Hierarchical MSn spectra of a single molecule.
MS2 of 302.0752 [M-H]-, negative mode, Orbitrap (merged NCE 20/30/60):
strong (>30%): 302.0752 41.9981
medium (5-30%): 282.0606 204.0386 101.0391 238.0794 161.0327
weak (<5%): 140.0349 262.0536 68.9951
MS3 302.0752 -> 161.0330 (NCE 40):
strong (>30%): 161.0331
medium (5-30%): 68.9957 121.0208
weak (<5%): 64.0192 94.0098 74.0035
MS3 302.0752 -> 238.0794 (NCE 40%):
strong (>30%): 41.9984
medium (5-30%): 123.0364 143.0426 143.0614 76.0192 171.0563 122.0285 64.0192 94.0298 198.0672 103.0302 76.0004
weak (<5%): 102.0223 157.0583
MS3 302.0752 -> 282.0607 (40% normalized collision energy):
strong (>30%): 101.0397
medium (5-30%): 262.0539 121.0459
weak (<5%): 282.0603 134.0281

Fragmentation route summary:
C12H11F3N3O3- -(C6H7NO3)-> C6H4F3N2-
C12H11F3N3O3- -(CHFO2)-> C11H10F2N3O-
formula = C12H12F3N3O3
smiles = Cc1cc(C(F)(F)F)nc(C(=O)NCC2(C(=O)O)CC2)n1
